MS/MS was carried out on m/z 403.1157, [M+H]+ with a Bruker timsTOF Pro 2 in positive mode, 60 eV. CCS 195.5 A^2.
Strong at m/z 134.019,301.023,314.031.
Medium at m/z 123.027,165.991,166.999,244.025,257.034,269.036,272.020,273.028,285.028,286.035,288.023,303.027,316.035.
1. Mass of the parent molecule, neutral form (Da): 402.1072
2. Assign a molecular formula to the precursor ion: C20H23N2O3S2+
3. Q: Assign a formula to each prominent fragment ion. 314.031 C16H12NO2S2+, 301.023 C15H11NO2S2+, 244.025 C13H10NS2+
4. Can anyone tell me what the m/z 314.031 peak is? C16H12NO2S2+
5. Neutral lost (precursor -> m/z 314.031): C4H11NO
6. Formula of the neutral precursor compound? C20H22N2O3S2
7. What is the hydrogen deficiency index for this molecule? 11
8. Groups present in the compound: amide; methoxy; benzene ring; thiophene; thiazole
9. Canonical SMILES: CCOc1ccc(-c2nc(-c3ccc(CCNC(C)=O)s3)cs2)cc1OC
10. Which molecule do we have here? N-(2-{5-[2-(4-ethoxy-3-methoxyphenyl)-1,3-thiazol-4-yl]thiophen-2-yl}ethyl)acetamide
